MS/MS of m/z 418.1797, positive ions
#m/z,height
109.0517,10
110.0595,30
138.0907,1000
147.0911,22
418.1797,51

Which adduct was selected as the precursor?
[M+H]+
Monoisotopic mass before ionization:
417.1722
Molecular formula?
C21H27N3O4S
RDB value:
10
Inferred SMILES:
C1Cc2cc(NC(=O)Nc3ccccc3OCC)ccc2N(S(=O)(=O)CCC)C1
Which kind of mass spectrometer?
Orbitrap ID-X
Collision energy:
NCE 20%
